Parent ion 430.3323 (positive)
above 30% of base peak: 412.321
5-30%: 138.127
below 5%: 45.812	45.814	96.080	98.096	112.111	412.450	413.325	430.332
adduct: [M+H]+
formula: C27H43NO3
precursor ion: C27H44NO3+
fragments: 412.321 C27H42NO2+, 138.127 C9H16N+
groups: ketone; alcohol; tertiary amine; piperidine
smiles: CC1CCC2N(C1)CC1C3CC4C(CC(=O)C5CC(O)CCC54C)C3CCC1C2(C)O
name: Yubeinine
main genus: Fritillaria
instrument: Orbitrap ID-X
collision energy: NCE 60%
